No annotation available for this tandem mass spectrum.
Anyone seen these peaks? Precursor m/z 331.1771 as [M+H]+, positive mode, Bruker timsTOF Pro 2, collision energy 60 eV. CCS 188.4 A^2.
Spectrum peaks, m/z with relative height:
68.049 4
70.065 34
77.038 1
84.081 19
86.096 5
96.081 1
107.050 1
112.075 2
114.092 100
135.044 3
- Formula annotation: C17H22N4O3
- Substructure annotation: amide, phenol, tertiary amine, benzene ring, morpholine, pyrazole
- Give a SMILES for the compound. Cc1ccc(O)c(C(=O)Nc2cnn(CCN3CCOCC3)c2)c1
